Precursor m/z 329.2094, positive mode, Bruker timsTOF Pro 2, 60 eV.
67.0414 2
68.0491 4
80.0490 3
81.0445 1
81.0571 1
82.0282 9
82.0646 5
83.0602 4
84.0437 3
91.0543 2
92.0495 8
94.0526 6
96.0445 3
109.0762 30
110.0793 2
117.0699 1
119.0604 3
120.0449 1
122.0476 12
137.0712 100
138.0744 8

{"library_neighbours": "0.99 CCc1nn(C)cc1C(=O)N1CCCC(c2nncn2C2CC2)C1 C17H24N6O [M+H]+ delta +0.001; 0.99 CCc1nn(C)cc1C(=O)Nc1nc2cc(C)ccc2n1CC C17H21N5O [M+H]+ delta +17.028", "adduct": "[M+H]+", "formula": "C17H24N6O", "fragments": "137.0712 C7H9N2O+, 109.0762 C6H9N2+, 94.0526 C5H6N2+, 92.0495 C6H6N+, 82.0282 C4H4NO+", "groups": "amide; piperidine; pyrazole", "smiles": "C1CCC(c2n[nH]c(C3CC3)n2)CN1C(=O)c1cn(C)nc1CC"}
